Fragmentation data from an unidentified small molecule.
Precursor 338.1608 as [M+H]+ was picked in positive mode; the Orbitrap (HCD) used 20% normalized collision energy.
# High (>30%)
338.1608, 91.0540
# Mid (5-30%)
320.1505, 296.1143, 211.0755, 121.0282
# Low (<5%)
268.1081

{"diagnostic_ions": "91.0540 = benzyl/tropylium", "formula": "C18H19N5O2", "rdbe": "12", "groups": "amide; benzene ring", "smiles": "CCCn1nnc(NC(=O)c2cccc(OCc3ccccc3)c2)n1"}
